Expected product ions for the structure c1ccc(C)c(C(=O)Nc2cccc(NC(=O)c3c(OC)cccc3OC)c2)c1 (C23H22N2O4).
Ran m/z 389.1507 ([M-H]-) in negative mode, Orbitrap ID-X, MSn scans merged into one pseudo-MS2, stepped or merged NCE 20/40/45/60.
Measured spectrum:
41.9984 135 CNO-
91.0553 45 C7H7-
108.0215 35
133.0407 122 C7H5N2O-
159.0199 120 C8H3N2O2-
251.0825 999 C15H11N2O2-
389.1503 290 C23H21N2O4-
